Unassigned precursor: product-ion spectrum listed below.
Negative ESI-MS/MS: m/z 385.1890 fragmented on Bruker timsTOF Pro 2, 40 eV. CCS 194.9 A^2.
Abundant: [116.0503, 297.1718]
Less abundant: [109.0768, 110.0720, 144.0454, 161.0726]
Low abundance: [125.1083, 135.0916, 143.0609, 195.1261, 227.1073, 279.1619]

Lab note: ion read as [M+HCOO]-, so M = 385.1890 - 44.9982 = 340.1908 Da.
Elemental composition C19H24N4O2 (+2.6 ppm, RDBE 10), picked from 37 formulas within 10 ppm.
The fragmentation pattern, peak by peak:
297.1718 C17H21N4O-, loss of C3H4O3
161.0726 C9H9N2O-, loss of C11H16N2O3
144.0454 C9H6NO-, loss of C11H19N3O3
116.0503 C8H6N-, loss of C12H19N3O4
110.0720 C5H8N3-, loss of C15H17NO4
Interpreted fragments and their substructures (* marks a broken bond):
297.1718 *N1c2ccccc2CC1C(=O)NC(C)c1cnn(C(C)C)c1
161.0726 *NC(=O)C1Cc2ccccc2N1*
116.0503 *C1Cc2ccccc2N1*
110.0720 *NC(C)c1cnn(*)c1
We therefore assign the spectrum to CC(=O)N1c2ccccc2CC1C(=O)NC(C)c1cnn(C(C)C)c1, a compound of formula C19H24N4O2.
